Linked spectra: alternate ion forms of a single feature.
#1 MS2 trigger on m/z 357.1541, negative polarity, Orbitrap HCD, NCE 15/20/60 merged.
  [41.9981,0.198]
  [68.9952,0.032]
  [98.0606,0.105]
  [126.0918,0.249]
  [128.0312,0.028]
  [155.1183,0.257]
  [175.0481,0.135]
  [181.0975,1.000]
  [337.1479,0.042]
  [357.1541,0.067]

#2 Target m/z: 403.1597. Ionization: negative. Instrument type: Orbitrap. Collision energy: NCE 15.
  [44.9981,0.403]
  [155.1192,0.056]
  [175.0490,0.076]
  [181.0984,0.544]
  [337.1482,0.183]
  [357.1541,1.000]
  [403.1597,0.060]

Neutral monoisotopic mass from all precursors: 358.1614 from 357.1541 as [M-H]-; 358.1615 from 403.1597 as [M+HCOO]-.
Formula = C16H21F3N4O2
Fragments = from the [M-H]- precursor, 181.0975 C9H13N2O2-, 175.0481 C7H6F3N2-, 155.1183 C8H15N2O-, 126.0918 C7H12NO-, 41.9981 CNO-
Name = N-ethyl-1-{[({[4-(trifluoromethyl)pyridin-3-yl]methyl}carbamoyl)amino]methyl}cyclobutane-1-carboxamide
Smiles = CCNC(=O)C1(CNC(=O)NCc2cnccc2C(F)(F)F)CCC1
